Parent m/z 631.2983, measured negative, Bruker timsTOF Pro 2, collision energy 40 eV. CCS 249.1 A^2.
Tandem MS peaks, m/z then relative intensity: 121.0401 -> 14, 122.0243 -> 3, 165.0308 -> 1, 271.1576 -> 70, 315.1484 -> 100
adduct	[2M-H]-
formula	C16H20N4O3
groups	carboxylic acid; amide; pyridine; pyrazole
smiles	CCC(NC(=O)c1cc(C(=O)O)ccn1)c1c(C)nn(C)c1C
